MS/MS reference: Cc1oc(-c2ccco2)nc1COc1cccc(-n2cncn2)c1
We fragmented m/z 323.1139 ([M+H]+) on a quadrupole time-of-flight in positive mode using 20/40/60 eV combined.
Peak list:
> 162.067=100 C8H8N3O+
> 162.055=85 C9H8NO2+
> 323.114=74 C17H15N4O3+
> 94.030=18 C5H4NO+
> 163.064=14
> 135.056=7
> 93.034=4 C6H5O+
> 161.059=4
> 95.014=4 C5H3O2+
> 107.050=3 C7H7O+
> 79.043=3 C5H5N+
> 133.064=3
> 107.062=3
> 120.045=2 C7H6NO+
> 80.051=2 C5H6N+
Collision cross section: 172.9
